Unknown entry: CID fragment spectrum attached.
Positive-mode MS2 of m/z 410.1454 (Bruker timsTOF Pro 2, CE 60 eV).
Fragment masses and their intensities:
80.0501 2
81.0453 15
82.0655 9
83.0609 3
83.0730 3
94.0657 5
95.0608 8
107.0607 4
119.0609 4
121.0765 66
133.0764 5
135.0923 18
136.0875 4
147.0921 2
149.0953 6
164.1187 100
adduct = [M+H]+
neutral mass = 409.1373
precursor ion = C21H21FN5OS+
fragments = 164.1187 C9H14N3+; 133.0764 C8H9N2+; 121.0765 C7H9N2+; 95.0608 C5H7N2+; 82.0655 C5H8N+
formula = C21H20FN5OS
rdbe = 14
groups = tertiary amine, benzene ring, piperidine, thiophene, pyrazole, pyrimidine, aryl fluoride
name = 6-(4-fluorophenyl)-2-{[3-(1H-pyrazol-5-yl)piperidin-1-yl]methyl}-3H,4H-thieno[3,2-d]pyrimidin-4-one
smiles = c1cc(-c2cc3nc(CN4CCCC(c5ccn[nH]5)C4)[nH]c(=O)c3s2)ccc1F
